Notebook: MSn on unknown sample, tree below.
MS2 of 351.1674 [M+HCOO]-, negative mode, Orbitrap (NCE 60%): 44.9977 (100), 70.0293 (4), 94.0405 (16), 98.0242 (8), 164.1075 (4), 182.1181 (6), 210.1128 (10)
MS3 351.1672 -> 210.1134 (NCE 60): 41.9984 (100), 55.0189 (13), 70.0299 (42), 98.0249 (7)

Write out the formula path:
C16H23N4O5- -(C5H7N3O2)-> C11H16NO3-
{"formula": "C15H22N4O3", "smiles": "O=C(NC1CCC(CO)CC1)C1CC(=O)N(c2cn[nH]c2)C1"}
